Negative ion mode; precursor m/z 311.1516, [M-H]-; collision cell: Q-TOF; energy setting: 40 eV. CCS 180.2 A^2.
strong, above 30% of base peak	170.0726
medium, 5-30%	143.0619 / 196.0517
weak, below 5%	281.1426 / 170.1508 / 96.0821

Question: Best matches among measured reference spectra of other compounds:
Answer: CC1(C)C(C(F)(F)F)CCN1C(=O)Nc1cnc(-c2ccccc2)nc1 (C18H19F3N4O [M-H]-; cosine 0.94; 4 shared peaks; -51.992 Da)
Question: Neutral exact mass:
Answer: 312.1586
Question: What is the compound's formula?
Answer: C17H20N4O2
Question: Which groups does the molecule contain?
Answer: alcohol; urea; benzene ring; pyrrolidine; pyrimidine
Question: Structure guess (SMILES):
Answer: CC1CCN(C(=O)Nc2cnc(-c3ccccc3)nc2)C1CO
